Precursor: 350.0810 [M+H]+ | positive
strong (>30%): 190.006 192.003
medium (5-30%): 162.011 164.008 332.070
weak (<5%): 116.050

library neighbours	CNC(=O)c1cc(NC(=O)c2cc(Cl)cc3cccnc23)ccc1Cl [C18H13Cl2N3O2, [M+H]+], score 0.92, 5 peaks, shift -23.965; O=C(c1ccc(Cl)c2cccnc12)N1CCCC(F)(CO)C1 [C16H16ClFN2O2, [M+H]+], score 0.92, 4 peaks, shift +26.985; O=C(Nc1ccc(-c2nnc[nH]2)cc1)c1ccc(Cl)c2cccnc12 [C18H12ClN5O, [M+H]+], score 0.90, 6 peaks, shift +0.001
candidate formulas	C18H12ClN5O (+2.0 ppm), C19H7N7O (+7.2 ppm), C8H15F3N5O5P (-7.4 ppm); 102 CHNOPSFCl formulas within 10 ppm
formula	C18H12ClN5O
fragments	332.070 C18H11ClN5+, 190.006 C10H5ClNO+, 162.011 C9H5ClN+
neutral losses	H2O (water) to 332.070
smiles	O=C(Nc1cccc(-c2nnc[nH]2)c1)c1ccc(Cl)c2cccnc12
name	5-chloro-N-[3-(4H-1,2,4-triazol-3-yl)phenyl]quinoline-8-carboxamide
instrument	Bruker timsTOF Pro 2
collision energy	40 eV
ccs	184.7
